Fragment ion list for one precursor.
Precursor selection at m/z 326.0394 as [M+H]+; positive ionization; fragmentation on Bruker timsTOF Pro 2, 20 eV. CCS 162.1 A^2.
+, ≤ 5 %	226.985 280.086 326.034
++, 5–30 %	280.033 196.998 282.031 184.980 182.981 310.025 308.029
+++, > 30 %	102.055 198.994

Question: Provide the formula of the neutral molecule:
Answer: C14H16BrNO3
Question: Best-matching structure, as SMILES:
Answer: Cc1cc(CCC(=O)NC2(C(=O)O)CC2)ccc1Br
